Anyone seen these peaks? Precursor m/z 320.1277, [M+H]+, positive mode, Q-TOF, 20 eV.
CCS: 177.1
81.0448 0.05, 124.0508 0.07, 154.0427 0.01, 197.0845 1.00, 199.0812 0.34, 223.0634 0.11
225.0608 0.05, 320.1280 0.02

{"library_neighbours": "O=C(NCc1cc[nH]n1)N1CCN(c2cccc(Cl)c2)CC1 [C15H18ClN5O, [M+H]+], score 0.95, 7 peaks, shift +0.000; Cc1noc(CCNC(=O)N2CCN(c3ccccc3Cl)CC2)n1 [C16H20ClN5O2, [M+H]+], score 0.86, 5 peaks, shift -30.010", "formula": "C15H18ClN5O", "fragments": "223.0634 C11H12ClN2O+, 197.0845 C10H14ClN2+, 124.0508 C5H6N3O+, 81.0448 C4H5N2+", "smiles": "N(Cc1cc[nH]n1)C(=O)N1CCN(c2ccccc2Cl)CC1"}
